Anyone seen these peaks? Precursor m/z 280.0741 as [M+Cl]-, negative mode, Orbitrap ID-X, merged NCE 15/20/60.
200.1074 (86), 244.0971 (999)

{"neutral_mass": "245.1052", "formula": "C14H15NO3", "neutral_losses": "ClH (hydrogen chloride) to 244.0971", "smiles": "O=C(O)c1cccc(C(=O)NC2CC=CCC2)c1"}
